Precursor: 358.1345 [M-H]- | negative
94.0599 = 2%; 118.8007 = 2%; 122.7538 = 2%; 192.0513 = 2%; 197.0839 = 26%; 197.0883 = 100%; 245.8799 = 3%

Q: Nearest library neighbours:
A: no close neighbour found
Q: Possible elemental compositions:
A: C17H21N5O2S (+0.5 ppm), C14H28ClFNO4P (-3.0 ppm), C14H19F2N5O4 (+3.5 ppm), C10H26N5O5PS (+7.1 ppm), C15H31Cl2NO2S (-9.7 ppm); 69 CHNOPSFCl formulas within 10 ppm
Q: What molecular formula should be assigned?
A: C17H21N5O2S
Q: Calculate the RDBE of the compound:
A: 10
Q: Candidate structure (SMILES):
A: CCc1nsc(N2CCN(C(=O)NC3COc4ccccc43)CC2)n1
Q: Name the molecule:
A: N-(2,3-dihydro-1-benzofuran-3-yl)-4-(3-ethyl-1,2,4-thiadiazol-5-yl)piperazine-1-carboxamide
Q: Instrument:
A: Bruker timsTOF Pro 2
Q: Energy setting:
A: 20 eV
Q: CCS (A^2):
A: 202.8
